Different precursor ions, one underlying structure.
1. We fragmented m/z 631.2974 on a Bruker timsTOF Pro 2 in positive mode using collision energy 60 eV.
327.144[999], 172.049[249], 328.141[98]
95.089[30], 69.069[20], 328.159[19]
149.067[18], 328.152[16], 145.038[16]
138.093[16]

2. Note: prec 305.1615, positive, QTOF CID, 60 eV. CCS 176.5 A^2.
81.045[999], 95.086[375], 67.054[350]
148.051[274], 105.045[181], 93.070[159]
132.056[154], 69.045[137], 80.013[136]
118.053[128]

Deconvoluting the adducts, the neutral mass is 304.1541 from 631.2974 as [2M+Na]+, 304.1542 from 305.1615 as [M+H]+.
1. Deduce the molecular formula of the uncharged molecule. C15H20N4O3
2. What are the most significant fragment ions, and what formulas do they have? from the [M+H]+ precursor, 148.051 C7H6N3O+, 105.045 C6H5N2+, 95.086 C7H11+, 81.045 C4H5N2+, 67.054 C5H7+
3. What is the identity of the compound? N-[(5,5-dimethyloxolan-2-yl)methyl]-5-[(1H-pyrazol-1-yl)methyl]-1,2-oxazole-3-carboxamide
4. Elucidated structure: CC1(C)CCC(CNC(=O)c2cc(Cn3cccn3)on2)O1
